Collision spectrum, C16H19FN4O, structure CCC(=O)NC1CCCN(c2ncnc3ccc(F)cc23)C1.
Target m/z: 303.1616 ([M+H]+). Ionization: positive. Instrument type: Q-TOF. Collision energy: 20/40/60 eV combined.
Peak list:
m_z: [84.0809, 140.1075, 147.0360, 149.0509, 164.0621, 176.0625, 188.0621, 202.0778, 230.1091, 248.1197, 303.1619]
RelativeIntensity: [380, 355, 93, 23, 67, 136, 35, 80, 188, 29, 999]
ion: ["C5H10N+", "C8H14NO+", "C8H4FN2+", "C8H6FN2+", "C8H7FN3+", "C9H7FN3+", "C10H7FN3+", "C11H9FN3+", "C13H13FN3+", null, "C16H20FN4O+"]
